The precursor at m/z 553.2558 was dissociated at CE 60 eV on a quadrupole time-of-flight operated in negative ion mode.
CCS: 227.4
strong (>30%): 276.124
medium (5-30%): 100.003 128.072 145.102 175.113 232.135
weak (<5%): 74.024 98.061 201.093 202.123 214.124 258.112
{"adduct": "[2M-H]-", "neutral_mass": "277.1314", "formula": "C15H19NO4", "fragments": "276.124 C15H18NO4-; 232.135 C14H18NO2-; 202.123 C13H16NO-; 175.113 C12H15O-; 145.102 C11H13-; 128.072 C6H10NO2-; 100.003 C3H2NO3-; 98.061 C5H8NO-", "diagnostic_ions": "74.024 = glycinate", "name": "2-{[4-(2-methylphenyl)oxan-4-yl]formamido}acetic acid", "smiles": "Cc1ccccc1C1(C(=O)NCC(=O)O)CCOCC1"}
